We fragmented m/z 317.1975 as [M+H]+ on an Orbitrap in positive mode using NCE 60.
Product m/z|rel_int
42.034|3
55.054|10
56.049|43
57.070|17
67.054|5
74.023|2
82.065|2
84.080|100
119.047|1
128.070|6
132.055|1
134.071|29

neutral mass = 316.1899
formula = C17H24N4O2
diagnostic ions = 84.080 = tetrahydropyridinium (piperidine type); 57.070 = butyl cation
rdbe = 8
smiles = CN(c1cc(C#N)ccn1)C1CCN(C(=O)OC(C)(C)C)CC1
